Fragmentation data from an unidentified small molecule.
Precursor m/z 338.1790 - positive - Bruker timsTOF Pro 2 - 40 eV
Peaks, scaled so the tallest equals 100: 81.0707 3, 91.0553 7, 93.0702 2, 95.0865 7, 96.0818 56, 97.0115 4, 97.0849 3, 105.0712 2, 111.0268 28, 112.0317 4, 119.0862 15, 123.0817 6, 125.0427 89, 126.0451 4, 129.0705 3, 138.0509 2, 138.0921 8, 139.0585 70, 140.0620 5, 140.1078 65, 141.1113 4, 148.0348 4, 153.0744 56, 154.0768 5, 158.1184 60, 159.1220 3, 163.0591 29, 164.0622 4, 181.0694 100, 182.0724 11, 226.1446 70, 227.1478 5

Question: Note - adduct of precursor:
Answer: [M+H]+
Question: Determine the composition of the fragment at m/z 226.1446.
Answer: C12H20NO3+
Question: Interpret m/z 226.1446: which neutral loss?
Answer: C6H8S
Question: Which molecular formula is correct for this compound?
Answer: C18H27NO3S
Question: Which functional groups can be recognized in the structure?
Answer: carboxylic acid, amide, piperidine, thiophene
Question: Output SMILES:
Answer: Cc1cc(CCCC(=O)N2CCCC(CCC(=O)O)C2)c(C)s1
